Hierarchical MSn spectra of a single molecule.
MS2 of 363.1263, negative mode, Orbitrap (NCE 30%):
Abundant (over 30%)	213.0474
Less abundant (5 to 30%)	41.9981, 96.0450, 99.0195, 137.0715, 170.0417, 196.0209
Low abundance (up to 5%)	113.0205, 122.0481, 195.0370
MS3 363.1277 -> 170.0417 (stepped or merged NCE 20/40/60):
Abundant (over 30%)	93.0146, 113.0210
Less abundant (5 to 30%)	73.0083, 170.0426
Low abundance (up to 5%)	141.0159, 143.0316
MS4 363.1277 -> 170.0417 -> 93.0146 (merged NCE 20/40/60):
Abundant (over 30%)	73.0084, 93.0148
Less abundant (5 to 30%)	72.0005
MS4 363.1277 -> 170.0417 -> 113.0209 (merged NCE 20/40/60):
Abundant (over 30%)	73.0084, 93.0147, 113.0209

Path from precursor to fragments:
C17H17F2N4O3- -(C9H11N3O2)-> C8H6F2NO- -(C2H4FNO)-> C6H2F-
C17H17F2N4O3- -(C9H11N3O2)-> C8H6F2NO- -(C2H3NO)-> C6H3F2-
ADDUCT: [M-H]-
FORMULA: C17H18F2N4O3
SMILES: Cc1noc(C2CCCN(C(=O)CNC(=O)c3ccc(F)c(F)c3)C2)n1
